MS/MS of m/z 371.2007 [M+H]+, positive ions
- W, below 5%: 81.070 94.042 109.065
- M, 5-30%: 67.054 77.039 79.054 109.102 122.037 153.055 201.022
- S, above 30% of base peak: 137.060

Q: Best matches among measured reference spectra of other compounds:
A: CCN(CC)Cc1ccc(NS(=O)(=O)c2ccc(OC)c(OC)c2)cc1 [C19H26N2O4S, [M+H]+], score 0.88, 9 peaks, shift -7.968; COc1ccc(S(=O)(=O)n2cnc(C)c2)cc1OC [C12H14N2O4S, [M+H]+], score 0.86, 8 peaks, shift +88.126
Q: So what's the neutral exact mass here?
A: 370.1926
Q: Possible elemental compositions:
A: C15H31FN2O5S (-0.9 ppm), C18H30N2O4S (+2.1 ppm), C14H29F2N4O3P (-3.0 ppm), C21H26F4O (+3.9 ppm); 61 CHNOPSFCl formulas within 10 ppm
Q: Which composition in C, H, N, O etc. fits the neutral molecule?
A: C18H30N2O4S
Q: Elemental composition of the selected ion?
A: C18H31N2O4S+
Q: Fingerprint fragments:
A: 77.039 = phenyl
Q: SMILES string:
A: COc1ccc(S(=O)(=O)NCC2(N(C)C)CCCC(C)C2)cc1OC
Q: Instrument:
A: Bruker timsTOF Pro 2
Q: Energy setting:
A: 40 eV
Q: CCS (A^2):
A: 192.8
